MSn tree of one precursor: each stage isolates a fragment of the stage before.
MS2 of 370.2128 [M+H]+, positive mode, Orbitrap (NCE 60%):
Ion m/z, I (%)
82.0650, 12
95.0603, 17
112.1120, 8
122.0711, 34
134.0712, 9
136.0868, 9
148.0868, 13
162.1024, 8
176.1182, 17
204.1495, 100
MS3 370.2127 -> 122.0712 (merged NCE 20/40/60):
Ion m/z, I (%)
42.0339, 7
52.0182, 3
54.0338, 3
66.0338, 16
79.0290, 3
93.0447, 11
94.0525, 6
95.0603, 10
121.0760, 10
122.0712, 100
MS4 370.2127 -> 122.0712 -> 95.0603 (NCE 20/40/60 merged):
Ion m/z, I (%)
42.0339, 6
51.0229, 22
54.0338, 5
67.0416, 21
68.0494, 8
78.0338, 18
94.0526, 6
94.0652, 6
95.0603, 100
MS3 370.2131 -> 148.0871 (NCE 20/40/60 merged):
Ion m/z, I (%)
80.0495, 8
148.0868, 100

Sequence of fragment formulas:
C21H28N3O3+ -(C15H20O3)-> C6H8N3+ -(CHN)-> C5H7N2+
C21H28N3O3+ -(C13H18O3)-> C8H10N3+
- Elemental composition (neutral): C21H27N3O3
- Assigned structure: CCOC(=O)c1ccc(OCCC2CCN(c3ccc(C)nn3)CC2)cc1
- Record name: Pirodavir
